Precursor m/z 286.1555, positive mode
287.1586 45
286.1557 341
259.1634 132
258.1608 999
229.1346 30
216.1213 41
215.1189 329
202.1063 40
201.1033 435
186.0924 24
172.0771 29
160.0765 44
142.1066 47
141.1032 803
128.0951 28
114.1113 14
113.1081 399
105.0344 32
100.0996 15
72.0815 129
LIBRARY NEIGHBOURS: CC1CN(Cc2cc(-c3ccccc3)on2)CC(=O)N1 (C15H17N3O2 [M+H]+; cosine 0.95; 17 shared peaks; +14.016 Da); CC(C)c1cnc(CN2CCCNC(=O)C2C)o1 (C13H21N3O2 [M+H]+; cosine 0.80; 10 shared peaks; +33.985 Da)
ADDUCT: [M+H]+
CANDIDATE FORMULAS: C9H19N9S (-0.7 ppm), C11H22F3N3S (-1.5 ppm), C16H19N3O2 (+1.7 ppm), C11H19F4N3O (+6.3 ppm), C9H16FN9O (+7.2 ppm); 20 CHNOPSFCl formulas within 10 ppm
FORMULA: C16H19N3O2
RDBE: 9
SMILES: CC1CN(Cc2cc(-c3ccccc3)on2)CC(=O)N1C
NAME: 1,6-dimethyl-4-[(5-phenyl-1,2-oxazol-3-yl)methyl]piperazin-2-one
INSTRUMENT: Bruker timsTOF Pro 2
COLLISION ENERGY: 20 eV
CCS: 172.4
